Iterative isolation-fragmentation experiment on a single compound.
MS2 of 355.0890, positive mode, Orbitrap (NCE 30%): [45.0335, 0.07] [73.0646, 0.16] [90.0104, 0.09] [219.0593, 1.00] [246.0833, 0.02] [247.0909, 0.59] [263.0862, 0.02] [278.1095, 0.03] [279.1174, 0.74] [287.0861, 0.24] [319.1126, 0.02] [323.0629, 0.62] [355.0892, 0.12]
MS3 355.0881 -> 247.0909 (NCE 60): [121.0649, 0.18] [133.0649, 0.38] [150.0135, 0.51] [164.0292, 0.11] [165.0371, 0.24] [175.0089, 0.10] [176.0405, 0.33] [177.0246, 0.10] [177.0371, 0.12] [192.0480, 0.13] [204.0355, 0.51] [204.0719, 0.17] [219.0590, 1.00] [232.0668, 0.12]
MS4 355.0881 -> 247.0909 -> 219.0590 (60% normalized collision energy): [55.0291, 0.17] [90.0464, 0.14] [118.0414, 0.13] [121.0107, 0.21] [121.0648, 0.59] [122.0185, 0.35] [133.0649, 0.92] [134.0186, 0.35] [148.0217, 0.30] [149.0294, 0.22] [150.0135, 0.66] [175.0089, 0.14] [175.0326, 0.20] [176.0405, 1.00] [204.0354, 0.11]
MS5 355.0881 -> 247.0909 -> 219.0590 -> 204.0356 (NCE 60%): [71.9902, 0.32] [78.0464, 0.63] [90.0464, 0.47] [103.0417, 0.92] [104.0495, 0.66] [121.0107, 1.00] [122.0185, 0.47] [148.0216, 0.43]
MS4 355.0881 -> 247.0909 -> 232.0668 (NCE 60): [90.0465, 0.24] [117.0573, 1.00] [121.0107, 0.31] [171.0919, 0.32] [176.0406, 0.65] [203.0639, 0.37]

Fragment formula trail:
C16H20ClN2O3S+ -(C3H5ClO2)-> C13H15N2OS+ -(C2H4)-> C11H11N2OS+ -(CH3)-> C10H8N2OS+
C16H20ClN2O3S+ -(C3H5ClO2)-> C13H15N2OS+ -(CH3)-> C12H12N2OS+
1. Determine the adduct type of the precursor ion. [M+H]+
2. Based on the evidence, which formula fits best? C16H19ClN2O3S
3. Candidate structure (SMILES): COCCCN(C(=O)CCl)c1nc(-c2ccc(OC)cc2)cs1
